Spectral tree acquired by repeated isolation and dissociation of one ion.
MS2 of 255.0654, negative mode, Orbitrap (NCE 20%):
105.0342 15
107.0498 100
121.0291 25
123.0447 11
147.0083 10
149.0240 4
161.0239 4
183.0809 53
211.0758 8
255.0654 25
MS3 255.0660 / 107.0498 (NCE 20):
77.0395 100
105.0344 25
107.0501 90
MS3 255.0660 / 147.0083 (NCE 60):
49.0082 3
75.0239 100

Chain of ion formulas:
C15H11O4-, minus C8H4O3 gives C7H7O-
C15H11O4-, minus C7H8O gives C8H3O3-
Precursor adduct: [M-H]-
Identify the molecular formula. C15H12O4
To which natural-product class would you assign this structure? Shikimates and Phenylpropanoids > Phenolic acids (C6-C1) > Simple phenolic acids
Structural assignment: O=C(O)c1ccccc1C(=O)OCc1ccccc1
Common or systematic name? Monobenzyl phthalate
